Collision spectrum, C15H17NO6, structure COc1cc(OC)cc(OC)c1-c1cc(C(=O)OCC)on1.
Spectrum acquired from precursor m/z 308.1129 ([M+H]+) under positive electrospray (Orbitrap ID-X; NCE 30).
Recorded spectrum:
181.0857:2 182.0810:5 183.0887:2 184.0966:6 191.0576:2[C10H9NO3+] 194.0812:2[C10H12NO3+] 206.0811:33[C11H12NO3+] 234.0762:100[C12H12NO4+] 280.0819:12[C13H14NO6+] 308.1130:14[C15H18NO6+]
